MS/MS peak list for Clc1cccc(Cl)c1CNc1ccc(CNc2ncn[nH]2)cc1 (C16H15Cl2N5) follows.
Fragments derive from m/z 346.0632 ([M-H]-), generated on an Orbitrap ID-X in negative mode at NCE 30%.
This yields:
[82.028, 100]|[83.036, 38]|[346.062, 29]|[186.077, 17]|[158.976, 11]|[262.019, 9]|[200.093, 4]|[310.085, 2]
